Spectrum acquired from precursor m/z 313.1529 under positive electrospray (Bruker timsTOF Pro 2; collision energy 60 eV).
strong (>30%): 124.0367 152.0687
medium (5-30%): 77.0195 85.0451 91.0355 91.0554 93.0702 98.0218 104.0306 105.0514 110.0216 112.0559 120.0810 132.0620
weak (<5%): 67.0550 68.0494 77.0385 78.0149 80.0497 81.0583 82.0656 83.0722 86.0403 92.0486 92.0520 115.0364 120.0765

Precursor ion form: [M+H-CH3OH]+. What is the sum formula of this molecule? C17H23F3N2O2. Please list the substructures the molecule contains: amide; methoxy; secondary amine; benzene ring; piperidine; trifluoromethyl. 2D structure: COCc1ccc(CNC2CCC(C(F)(F)F)N(C(C)=O)C2)cc1.
